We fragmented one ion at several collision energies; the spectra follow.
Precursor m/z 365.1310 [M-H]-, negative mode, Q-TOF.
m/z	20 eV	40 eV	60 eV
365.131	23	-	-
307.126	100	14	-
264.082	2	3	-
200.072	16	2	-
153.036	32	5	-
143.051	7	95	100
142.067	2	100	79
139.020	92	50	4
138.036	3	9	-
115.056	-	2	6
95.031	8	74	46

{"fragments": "200.072 C12H10NO2-, 143.051 C10H7O-, 95.031 C6H4F-", "formula": "C21H19FN2O3", "smiles": "O=C(COc1ccc2ccccc2c1)NCCNC(=O)c1ccc(F)cc1"}
